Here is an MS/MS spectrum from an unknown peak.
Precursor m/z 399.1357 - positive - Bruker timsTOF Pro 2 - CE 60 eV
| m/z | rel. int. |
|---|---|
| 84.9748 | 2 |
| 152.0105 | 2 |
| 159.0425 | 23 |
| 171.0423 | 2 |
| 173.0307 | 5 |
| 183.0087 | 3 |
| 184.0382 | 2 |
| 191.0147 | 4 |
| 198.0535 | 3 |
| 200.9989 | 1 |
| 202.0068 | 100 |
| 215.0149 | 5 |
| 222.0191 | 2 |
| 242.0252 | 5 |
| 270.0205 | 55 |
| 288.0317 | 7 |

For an [M+H]+ ion, the uncharged species has mass 399.1357 - 1.0073 = 398.1284 Da.
Of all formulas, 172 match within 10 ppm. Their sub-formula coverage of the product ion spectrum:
C14H19FN8O3S -0.2 ppm, 100%
C16H23ClN6O2S -1.9 ppm, 100%
C19H21F3N2O2S +2.1 ppm, 100%
No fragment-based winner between C19H21F3N2O2S and C14H19FN8O3S; C19H21F3N2O2S is assigned (+2.1 ppm, RDBE 9).
Formulas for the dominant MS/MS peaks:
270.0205 C12H7F3NOS+, loss of C7H15NO
242.0252 C11H7F3NS+, loss of C8H15NO2
159.0425 C8H6F3+, loss of C11H16N2O2S
Observed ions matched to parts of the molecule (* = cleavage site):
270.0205 *C(=O)c1csc(Cc2cccc(C(F)(F)F)c2)n1
242.0252 *c1csc(Cc2cccc(C(F)(F)F)c2)n1
159.0425 *Cc1cccc(C(F)(F)F)c1
Matched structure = 2-[1-(2-{[3-(trifluoromethyl)phenyl]methyl}-1,3-thiazole-4-carbonyl)pyrrolidin-3-yl]propan-2-ol, C19H21F3N2O2S, FC(F)(F)c1cccc(Cc2nc(C(=O)N3CCC(C(C)(C)O)C3)cs2)c1
